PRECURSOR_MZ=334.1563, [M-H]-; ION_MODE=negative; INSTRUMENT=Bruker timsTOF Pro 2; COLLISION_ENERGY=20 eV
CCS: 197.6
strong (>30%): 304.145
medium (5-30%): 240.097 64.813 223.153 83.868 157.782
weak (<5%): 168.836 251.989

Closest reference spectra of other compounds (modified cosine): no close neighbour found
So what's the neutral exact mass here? 335.1634
What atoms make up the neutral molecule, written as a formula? C20H21N3O2
Can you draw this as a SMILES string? Cn1nccc1C(CO)NC(=O)C1CC1c1ccc2ccccc2c1
